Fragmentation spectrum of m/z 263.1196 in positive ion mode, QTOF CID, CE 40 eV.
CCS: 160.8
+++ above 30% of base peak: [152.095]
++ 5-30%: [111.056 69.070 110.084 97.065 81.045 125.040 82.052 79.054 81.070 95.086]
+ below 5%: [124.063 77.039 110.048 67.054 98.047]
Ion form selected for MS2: [M+H]+. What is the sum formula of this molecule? C14H15FN2O2. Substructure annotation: benzene ring; aryl fluoride. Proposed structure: Fc1ccccc1OCc1nnc(C2CCCC2)o1. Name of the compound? 2-cyclopentyl-5-[(2-fluorophenoxy)methyl]-1,3,4-oxadiazole.
